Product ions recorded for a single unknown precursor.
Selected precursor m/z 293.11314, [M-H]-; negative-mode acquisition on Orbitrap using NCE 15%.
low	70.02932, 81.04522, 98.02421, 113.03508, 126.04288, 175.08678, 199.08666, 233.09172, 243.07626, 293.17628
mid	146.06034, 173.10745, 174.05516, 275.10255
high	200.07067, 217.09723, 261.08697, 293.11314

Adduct [M-H]- -> M = 293.11314 + 1.0073 = 294.1204 Da
13 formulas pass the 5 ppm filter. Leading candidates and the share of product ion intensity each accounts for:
C8H19N6O4P -0.4 ppm, 57%
C9H19ClN6O3 -1.0 ppm, 87%
C12H20F2N2O2S -3.2 ppm, 48%
C14H18N2O5 -3.9 ppm, 99%
C13H24FO2PS -4.9 ppm, 45%
C9H19ClN6O3 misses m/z 173.10745; C14H18N2O5 gets it as C11H13N2-.
The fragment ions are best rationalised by C14H18N2O5 (delta -3.9 ppm, RDBE 7).
Can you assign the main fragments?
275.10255 C14H15N2O4-, loss of water (H2O)
261.08697 C13H13N2O4-, loss of methanol (CH4O)
217.09723 C12H13N2O2-, loss of C2H4O3
200.07067 C12H10NO2-, loss of C2H7NO3
146.06034 C9H8NO-, loss of C5H9NO4
Substructure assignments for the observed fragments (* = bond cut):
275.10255 *C(=O)CC(N)C(=O)NC(Cc1ccccc1)C(=O)OC
261.08697 *C(=O)C(Cc1ccccc1)NC(=O)C(N)CC(=O)O
Likely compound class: Carboxylic acids and derivatives / Amino acids, peptides, and analogues
Thus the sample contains aspartame (C14H18N2O5), drawn as COC(=O)C(Cc1ccccc1)NC(=O)C(N)CC(=O)O.
